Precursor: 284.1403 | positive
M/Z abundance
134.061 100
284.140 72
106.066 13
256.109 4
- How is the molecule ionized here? [M+H]+
- Formula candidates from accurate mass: C10H23Cl2N5 (-0.1 ppm), C8H19ClFN7O (+2.3 ppm), C16H17N3O2 (+3.3 ppm), C11H15F2N7 (-9.5 ppm); 20 CHNOPSFCl formulas within 10 ppm
- Formula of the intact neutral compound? C16H17N3O2
- What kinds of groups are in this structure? amide, benzene ring, pyrimidine
- What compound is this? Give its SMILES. c1(=O)cc(C2CCC2)ncn1Cc1ccc(C(N)=O)cc1
- Which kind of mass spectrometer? Bruker timsTOF Pro 2
- Which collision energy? 20 eV
- CCS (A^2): 176.1
